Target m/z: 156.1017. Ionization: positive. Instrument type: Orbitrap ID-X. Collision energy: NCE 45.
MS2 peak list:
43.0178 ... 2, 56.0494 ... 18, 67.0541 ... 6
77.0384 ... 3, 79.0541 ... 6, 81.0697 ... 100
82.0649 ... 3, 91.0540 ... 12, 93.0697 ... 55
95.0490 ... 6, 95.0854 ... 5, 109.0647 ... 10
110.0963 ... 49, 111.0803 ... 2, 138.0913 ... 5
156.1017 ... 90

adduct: [M+H]+
formula: C8H13NO2
smiles: O=C(O)C12CCC(CC1)NC2
